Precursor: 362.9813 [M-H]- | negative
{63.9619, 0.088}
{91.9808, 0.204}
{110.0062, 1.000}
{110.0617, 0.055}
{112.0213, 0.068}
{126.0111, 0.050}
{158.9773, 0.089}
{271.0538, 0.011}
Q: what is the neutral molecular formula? C13H14Cl2N2O2S2. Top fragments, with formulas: 158.9773 C7H5Cl2-, 112.0213 C5H6NS-, 110.0062 C5H4NS-, 91.9808 CH2NO2S-, 63.9619 O2S-. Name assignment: 1-(2,4-dichlorophenyl)-N-[2-(5-methyl-1,3-thiazol-2-yl)ethyl]methanesulfonamide. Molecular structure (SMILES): Cc1cnc(CCNS(=O)(=O)Cc2ccc(Cl)cc2Cl)s1. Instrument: Bruker timsTOF Pro 2. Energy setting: 60 eV. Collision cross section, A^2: 188.4.
